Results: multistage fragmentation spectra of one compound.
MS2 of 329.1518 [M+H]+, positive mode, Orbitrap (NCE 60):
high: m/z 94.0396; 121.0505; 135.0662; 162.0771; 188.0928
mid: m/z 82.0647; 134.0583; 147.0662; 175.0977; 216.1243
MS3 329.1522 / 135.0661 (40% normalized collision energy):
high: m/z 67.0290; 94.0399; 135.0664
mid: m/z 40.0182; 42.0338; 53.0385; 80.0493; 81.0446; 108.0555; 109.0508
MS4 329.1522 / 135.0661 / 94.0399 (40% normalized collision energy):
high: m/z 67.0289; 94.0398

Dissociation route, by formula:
C16H18FN6O+, minus C10H11FN2O gives C6H7N4+, minus C2H3N gives C4H4N3+
Proposed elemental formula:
C16H17FN6O
Assigned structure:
Cc1nnc2c(N3CCC(COc4ccc(F)cn4)C3)nccn12
